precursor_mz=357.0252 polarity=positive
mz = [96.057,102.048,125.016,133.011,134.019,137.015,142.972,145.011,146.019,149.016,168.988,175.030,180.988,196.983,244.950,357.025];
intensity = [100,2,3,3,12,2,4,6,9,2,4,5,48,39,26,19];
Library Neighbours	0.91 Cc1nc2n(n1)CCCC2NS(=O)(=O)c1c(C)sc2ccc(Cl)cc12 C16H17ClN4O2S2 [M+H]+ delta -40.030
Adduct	[M+H]+
Formula	C13H13ClN4O2S2
Precursor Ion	C13H14ClN4O2S2+
Diagnostic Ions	125.016 = chlorobenzyl
Smiles	Cc1sc2ccc(Cl)cc2c1S(=O)(=O)NC(C)c1nc[nH]n1
Instrument	Bruker timsTOF Pro 2
Collision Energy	20/40/60 eV combined
Ccs	179.9
